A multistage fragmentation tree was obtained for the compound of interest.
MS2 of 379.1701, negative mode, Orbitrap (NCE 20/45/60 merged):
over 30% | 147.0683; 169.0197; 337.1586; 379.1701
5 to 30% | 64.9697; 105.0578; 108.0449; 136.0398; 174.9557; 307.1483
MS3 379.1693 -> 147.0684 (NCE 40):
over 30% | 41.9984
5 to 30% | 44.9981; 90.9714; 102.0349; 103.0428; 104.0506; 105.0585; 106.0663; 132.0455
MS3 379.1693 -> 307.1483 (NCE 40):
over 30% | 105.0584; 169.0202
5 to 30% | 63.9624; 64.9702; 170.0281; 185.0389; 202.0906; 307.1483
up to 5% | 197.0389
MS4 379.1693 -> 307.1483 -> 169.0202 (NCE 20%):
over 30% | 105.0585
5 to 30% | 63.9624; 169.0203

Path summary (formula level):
C19H27N2O4S- -(C10H18NO3S)-> C9H9NO-
C19H27N2O4S- -(C3H4O2)-> C16H23N2O2S- -(C9H16N)-> C7H7NO2S-
Ionized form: [M-H]-. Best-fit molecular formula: C19H28N2O4S. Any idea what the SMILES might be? CC(=O)Nc1cc(S(=O)(=O)N2CCCC(CC3CCOC3)C2)ccc1C.
